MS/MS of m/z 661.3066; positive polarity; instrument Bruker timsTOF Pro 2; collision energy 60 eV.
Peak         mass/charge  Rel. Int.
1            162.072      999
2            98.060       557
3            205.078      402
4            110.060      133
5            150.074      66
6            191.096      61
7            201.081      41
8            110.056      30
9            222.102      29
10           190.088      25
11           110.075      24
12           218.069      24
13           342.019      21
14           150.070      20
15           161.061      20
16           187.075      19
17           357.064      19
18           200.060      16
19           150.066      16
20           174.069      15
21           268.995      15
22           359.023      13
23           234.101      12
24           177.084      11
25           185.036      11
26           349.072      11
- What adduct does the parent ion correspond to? [2M+H]+
- Mass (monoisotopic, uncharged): 330.1492
- State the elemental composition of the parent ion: C34H39F2N8O4+
- Fragment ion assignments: 162.072 C10H9FN+; 110.060 C6H8NO+; 98.060 C5H8NO+
- m/z 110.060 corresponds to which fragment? C6H8NO+
- what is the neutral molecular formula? C17H19FN4O2
- Hydrogen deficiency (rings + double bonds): 10
- Groups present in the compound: urea, benzene ring, indole, aryl fluoride
- Inferred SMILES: C(Cc1c[nH]c2cc(F)ccc12)NC(=O)NCc1c(C)noc1C
